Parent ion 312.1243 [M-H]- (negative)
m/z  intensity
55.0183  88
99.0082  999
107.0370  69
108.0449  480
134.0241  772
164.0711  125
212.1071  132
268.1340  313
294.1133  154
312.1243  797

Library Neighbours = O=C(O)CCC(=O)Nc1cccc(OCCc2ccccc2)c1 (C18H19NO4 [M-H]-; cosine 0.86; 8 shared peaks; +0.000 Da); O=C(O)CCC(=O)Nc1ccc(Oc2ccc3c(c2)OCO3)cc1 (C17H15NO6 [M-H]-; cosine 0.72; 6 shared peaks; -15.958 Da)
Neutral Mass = 313.1314
Candidate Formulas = C18H19NO4 (+0.5 ppm), C10H23N3O6S (+2.6 ppm), C11H16F5N5 (-3.2 ppm), C19H15N5 (-3.7 ppm); 18 CHNOPSFCl formulas within 5 ppm
Formula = C18H19NO4
Rdbe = 10
Name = 3-[(3-methoxyphenyl)carbamoyl]spiro[bicyclo[2.2.1]heptane-7,1'-cyclopropane]-5-ene-2-carboxylic acid
Smiles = COc1cccc(NC(=O)C2C(C(=O)O)C3C=CC2C32CC2)c1
Instrument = Orbitrap ID-X
Collision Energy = stepped or merged NCE 20/30/60
